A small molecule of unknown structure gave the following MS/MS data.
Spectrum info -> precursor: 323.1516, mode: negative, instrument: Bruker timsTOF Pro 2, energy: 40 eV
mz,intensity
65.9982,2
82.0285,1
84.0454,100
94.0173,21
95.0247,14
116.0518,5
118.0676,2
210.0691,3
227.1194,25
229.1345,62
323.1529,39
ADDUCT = [M-H]-
FORMULA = C18H20N4O2
NAME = 1-{2-[1-(1H-pyrazole-4-carbonyl)-2,3-dihydro-1H-indol-3-yl]ethyl}pyrrolidin-2-one
SMILES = O=C1CCCN1CCC1CN(C(=O)c2cn[nH]c2)c2ccccc21
